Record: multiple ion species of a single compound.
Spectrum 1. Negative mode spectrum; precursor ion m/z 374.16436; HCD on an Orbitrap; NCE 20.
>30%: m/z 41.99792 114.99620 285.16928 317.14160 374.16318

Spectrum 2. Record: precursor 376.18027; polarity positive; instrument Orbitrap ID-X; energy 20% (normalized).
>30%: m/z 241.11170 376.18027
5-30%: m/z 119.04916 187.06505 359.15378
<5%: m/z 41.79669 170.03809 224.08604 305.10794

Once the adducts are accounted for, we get 375.1716 from 374.16436 as [M-H]-, 375.1730 from 376.18027 as [M+H]+.
Formula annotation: C18H25N5O2S. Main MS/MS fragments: from the [M-H]- precursor, 317.14160 C16H21N4OS-, 285.16928 C16H21N4O-, 41.99792 CNO-. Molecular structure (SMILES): CCn1c(SCC(N)=O)nnc1C(NC(=O)c1cccc(C)c1)C(C)C.
